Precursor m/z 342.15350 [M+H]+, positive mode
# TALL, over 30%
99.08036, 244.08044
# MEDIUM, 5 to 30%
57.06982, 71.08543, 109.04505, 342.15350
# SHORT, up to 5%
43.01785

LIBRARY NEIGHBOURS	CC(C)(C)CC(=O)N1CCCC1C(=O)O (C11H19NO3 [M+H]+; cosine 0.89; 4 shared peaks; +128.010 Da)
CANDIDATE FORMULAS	C17H24FNO3S (+0.4 ppm), C10H24FN7OS2 (-1.6 ppm), C18H17F2N5 (+3.0 ppm); 22 CHNOPSFCl formulas within 5 ppm
FORMULA	C17H24FNO3S
PRECURSOR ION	C17H25FNO3S+
GROUPS	amide; sulfone; benzene ring; aryl fluoride
SMILES	CC(C)(C)CC(=O)N(Cc1ccccc1F)C1CCS(=O)(=O)C1
INSTRUMENT	Orbitrap ID-X
COLLISION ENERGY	15% (normalized)
